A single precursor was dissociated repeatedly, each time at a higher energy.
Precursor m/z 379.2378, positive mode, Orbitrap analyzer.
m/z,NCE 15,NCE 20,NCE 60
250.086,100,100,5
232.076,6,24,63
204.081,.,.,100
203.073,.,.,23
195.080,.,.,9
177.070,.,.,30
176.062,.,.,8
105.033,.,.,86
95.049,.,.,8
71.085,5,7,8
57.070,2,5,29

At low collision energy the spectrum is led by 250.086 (C16H12NO2+); at high energy, 204.081 (C15H10N+) takes over.
1. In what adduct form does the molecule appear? [M+NH4]+
2. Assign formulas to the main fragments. 250.086 C16H12NO2+; 232.076 C16H10NO+; 204.081 C15H10N+; 203.073 C15H9N+; 177.070 C14H9+; 57.070 C4H9+
3. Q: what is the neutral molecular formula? C24H27NO2
4. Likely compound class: Diphenylmethanes
5. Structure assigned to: Octocrylene
6. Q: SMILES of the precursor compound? CCCCC(CC)COC(=O)C(C#N)=C(c1ccccc1)c1ccccc1
